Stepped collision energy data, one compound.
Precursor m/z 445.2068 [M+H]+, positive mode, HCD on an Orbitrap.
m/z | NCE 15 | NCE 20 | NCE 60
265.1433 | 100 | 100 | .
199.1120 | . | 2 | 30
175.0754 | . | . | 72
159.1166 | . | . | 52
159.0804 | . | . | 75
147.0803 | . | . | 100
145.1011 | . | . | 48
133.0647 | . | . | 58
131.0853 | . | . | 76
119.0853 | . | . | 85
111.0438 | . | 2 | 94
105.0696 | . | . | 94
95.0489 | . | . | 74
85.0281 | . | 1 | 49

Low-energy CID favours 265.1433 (C15H21O4+), whereas high-energy CID favours 147.0803 (C10H11O+).
FORMULA: C21H32O10
CLASS: Lipids and lipid-like molecules > Prenol lipids > Sesquiterpenoids
SMILES: CC(C=CC1(O)C2(C)COC1(C)CC(OC1OC(CO)C(O)C(O)C1O)C2)=CC(=O)O
